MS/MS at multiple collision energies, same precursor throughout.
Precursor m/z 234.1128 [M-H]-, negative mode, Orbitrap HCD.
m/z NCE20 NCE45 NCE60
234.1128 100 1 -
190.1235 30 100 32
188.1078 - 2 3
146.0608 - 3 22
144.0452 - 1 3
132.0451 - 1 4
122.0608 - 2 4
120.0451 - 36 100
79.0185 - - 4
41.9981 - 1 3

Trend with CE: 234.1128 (C13H16NO3-) dominant early, 120.0451 (C7H6NO-) dominant late.
Fragment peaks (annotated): 190.1235 C12H16NO-; 146.0608 C9H8NO-; 120.0451 C7H6NO-. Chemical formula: C13H17NO3. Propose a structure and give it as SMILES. CC(C)C1CCc2[nH]c(=O)c(C(=O)O)cc2C1.
